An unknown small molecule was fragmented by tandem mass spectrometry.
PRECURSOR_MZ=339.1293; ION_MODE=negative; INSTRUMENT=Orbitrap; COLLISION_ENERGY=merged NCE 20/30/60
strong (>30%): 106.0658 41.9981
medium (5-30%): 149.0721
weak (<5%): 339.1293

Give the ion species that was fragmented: [M-H]-. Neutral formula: C18H20N4OS. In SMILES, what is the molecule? Cc1ccccc1NC(=O)NCCc1nc(-c2cccs2)cn1C.
